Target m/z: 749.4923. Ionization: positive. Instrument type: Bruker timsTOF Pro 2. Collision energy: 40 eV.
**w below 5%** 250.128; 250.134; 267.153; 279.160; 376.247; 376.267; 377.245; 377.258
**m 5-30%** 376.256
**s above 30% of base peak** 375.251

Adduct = [2M+H]+
Formula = C19H30N6O2
Precursor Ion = C38H61N12O4+
Fragments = 375.251 C19H31N6O2+
Groups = tertiary amine, urea, pyrrolidine, pyrimidine
Smiles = CN(Cc1cc(=O)[nH]c(N)n1)C1CCN(C(=O)NCC2(C3CC3)CCC2)C1
